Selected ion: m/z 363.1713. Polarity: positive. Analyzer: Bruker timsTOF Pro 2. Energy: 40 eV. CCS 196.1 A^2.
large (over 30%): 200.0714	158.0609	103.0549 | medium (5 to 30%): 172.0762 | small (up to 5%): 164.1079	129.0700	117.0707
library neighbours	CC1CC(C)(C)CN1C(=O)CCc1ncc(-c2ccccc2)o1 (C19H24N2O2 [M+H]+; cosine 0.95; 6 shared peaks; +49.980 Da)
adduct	[M+H]+
candidate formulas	C11H27FN4O6S (+1.4 ppm), C22H22N2O3 (+2.7 ppm), C11H22N8O6 (-6.1 ppm), C20H21F3N2O (+9.5 ppm); 75 CHNOPSFCl formulas within 10 ppm
formula	C22H22N2O3
fragments	200.0714 C12H10NO2+; 172.0762 C11H10NO+; 164.1079 C10H14NO+; 158.0609 C10H8NO+; 117.0707 C9H9+; 103.0549 C8H7+
smiles	O=C(CCc1ncc(-c2ccccc2)o1)N1CCOC(c2ccccc2)C1
